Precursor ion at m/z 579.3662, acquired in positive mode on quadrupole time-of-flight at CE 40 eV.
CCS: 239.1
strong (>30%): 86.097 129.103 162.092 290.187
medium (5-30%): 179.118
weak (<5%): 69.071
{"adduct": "[2M+H]+", "formula": "C16H23N3O2", "fragments": "290.187 C16H24N3O2+; 179.118 C10H15N2O+; 162.092 C10H12NO+; 129.103 C6H13N2O+; 86.097 C5H12N+", "smiles": "CC(=O)Nc1cccc(C(C)NC(=O)NCC2CCC2)c1"}
